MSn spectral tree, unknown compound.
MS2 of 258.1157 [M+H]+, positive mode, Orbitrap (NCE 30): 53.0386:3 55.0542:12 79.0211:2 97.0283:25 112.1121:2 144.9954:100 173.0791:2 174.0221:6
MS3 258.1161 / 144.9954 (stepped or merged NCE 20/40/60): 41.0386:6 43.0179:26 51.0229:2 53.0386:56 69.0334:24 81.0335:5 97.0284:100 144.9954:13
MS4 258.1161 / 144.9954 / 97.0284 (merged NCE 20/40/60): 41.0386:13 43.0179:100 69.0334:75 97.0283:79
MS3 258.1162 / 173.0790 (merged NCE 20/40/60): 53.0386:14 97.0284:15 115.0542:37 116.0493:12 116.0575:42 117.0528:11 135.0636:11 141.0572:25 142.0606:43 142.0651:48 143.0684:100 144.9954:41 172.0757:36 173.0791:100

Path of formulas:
C12H20NO3S+, minus C7H15N gives C5H5O3S+, minus OS gives C5H5O2+
Formula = C12H19NO3S
Smiles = CCC1(CC)CN(S(=O)(=O)c2ccc(C)o2)C1
